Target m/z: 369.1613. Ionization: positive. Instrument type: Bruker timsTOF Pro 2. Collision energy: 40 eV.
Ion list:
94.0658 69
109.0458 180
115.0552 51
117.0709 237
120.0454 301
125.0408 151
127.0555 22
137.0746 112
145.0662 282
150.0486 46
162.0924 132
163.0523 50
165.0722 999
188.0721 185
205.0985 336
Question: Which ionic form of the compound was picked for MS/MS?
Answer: [M+H]+
Question: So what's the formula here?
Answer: C21H21FN2O3
Question: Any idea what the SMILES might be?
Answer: O=C(NC1CCCOc2c(F)cccc21)c1ccc(NC(=O)C2CC2)cc1
